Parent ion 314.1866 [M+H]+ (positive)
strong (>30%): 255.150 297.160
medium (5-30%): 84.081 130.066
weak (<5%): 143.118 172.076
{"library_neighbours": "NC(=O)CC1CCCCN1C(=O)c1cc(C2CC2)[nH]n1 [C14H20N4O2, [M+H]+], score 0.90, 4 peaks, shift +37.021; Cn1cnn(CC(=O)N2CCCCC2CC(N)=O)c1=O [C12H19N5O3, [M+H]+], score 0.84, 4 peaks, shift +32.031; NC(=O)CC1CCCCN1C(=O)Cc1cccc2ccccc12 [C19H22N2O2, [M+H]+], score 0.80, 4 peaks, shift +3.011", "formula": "C18H23N3O2", "precursor_ion": "C18H24N3O2+", "fragments": "297.160 C18H21N2O2+, 255.150 C16H19N2O+, 130.066 C9H8N+, 84.081 C5H10N+", "rdbe": "9", "smiles": "NC(=O)CC1CCCCN1C(=O)CCn1ccc2ccccc21", "instrument": "Bruker timsTOF Pro 2", "collision_energy": "20 eV", "ccs": "165.8"}
